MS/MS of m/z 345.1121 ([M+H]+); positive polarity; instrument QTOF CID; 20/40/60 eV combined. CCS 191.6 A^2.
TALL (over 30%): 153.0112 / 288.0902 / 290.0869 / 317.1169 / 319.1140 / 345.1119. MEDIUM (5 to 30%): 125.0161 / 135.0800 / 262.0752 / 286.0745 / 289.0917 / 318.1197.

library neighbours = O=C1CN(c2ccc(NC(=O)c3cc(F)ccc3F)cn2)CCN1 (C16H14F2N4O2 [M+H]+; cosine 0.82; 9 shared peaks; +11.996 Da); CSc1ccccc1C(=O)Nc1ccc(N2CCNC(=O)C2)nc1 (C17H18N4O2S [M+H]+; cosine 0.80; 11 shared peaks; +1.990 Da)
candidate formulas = C20H18F2OS (+0.5 ppm), C17H17ClN4O2 (+2.4 ppm), C14H23ClF2O3S (+6.9 ppm); 90 CHNOPSFCl formulas within 10 ppm
formula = C17H17ClN4O2
fragments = 317.1169 C16H18ClN4O+; 288.0902 C15H15ClN3O+; 153.0112 C8H6ClO+
neutral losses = CO (carbon monoxide) to 317.1169
groups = amide, lactam, benzene ring, pyridine, piperazine, aryl chloride
smiles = Cc1c(Cl)cccc1C(=O)Nc1ccc(N2CCNC(=O)C2)nc1
